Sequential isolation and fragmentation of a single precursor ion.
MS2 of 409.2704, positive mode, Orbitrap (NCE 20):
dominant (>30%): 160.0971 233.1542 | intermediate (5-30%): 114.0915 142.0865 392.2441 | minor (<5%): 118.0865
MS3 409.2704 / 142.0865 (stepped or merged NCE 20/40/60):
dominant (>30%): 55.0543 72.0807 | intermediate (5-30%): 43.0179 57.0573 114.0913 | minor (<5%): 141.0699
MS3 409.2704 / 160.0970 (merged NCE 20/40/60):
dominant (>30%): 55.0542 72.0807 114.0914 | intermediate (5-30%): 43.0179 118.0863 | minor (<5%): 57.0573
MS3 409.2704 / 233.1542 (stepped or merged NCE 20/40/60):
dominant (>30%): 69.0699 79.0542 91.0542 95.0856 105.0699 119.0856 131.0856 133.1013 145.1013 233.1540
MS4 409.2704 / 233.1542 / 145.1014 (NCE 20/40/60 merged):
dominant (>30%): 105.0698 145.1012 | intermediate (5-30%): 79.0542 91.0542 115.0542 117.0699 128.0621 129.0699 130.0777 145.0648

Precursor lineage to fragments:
C22H37N2O5+, minus C15H25NO3 gives C7H12NO2+
C22H37N2O5+, minus C15H23NO2 gives C7H14NO3+
C22H37N2O5+, minus C7H16N2O3 gives C15H21O2+, minus C4H8O2 gives C11H13+
Q: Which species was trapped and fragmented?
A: [M+NH4]+
Q: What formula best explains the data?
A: C22H33NO5
Q: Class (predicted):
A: Organoheterocyclic compounds / Naphthofurans
Q: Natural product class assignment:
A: Terpenoids > Sesquiterpenoids > Drimane sesquiterpenoids
Q: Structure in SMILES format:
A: CC(=O)NC(C(=O)OC1CCC(C)(C)C2CC=C3C(=O)OCC3C12C)C(C)C
Q: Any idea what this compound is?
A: Berkedrimane A
Q: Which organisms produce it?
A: Penicillium solitum
